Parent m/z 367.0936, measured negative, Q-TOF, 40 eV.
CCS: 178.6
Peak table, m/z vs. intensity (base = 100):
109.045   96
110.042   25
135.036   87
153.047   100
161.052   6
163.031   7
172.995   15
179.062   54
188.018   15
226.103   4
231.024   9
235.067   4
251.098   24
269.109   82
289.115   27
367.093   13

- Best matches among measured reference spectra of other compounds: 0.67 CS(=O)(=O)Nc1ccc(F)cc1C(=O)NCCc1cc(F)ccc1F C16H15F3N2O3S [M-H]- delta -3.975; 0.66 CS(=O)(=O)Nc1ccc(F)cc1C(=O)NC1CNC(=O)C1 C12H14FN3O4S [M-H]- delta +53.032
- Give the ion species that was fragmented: [M-H]-
- Neutral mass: 368.1006
- Composition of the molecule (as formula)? C17H18F2N2O3S
- Write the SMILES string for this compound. CC(Cc1ccccc1F)NC(=O)c1cc(F)ccc1NS(C)(=O)=O
- Known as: 5-fluoro-N-[1-(2-fluorophenyl)propan-2-yl]-2-methanesulfonamidobenzamide
